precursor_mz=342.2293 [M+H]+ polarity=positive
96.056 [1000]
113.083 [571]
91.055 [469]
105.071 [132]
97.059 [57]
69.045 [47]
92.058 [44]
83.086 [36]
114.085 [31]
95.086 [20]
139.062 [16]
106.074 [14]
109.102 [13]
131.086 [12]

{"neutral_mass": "341.2216", "formula": "C19H27N5O", "smiles": "Cn1cnc(CNC(=O)NC(CC2CCCCC2)c2ccccc2)n1", "instrument": "Bruker timsTOF Pro 2", "collision_energy": "40 eV", "ccs": "190.5"}
